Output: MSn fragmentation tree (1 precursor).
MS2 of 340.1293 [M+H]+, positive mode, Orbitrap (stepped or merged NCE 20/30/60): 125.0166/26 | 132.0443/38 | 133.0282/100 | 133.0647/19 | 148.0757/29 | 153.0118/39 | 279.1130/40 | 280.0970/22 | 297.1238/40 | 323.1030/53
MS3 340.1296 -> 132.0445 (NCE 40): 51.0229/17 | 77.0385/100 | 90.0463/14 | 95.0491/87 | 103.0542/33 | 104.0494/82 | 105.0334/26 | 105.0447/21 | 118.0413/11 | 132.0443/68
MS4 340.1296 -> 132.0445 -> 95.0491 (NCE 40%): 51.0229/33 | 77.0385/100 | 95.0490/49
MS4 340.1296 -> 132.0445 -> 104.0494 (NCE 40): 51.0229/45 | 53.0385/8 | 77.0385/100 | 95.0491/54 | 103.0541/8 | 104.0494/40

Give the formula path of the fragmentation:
C18H18N3O4+ -(C10H12N2O3)-> C8H6NO+ -(CO)-> C7H6N+
So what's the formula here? C18H17N3O4. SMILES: COc1ccc(C(CC2OC(=O)c3ccccc32)=NNC(N)=O)cc1.
